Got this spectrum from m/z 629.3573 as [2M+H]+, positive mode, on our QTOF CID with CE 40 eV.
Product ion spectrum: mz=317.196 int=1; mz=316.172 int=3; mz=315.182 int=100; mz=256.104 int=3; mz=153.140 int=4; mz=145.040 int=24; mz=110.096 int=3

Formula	C17H22N4O2
Precursor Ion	C34H45N8O4+
Rdbe	9
Name	1-(1H-indazole-4-carbonyl)-N-propylpiperidine-4-carboxamide
Smiles	CCCNC(=O)C1CCN(C(=O)c2cccc3[nH]ncc23)CC1
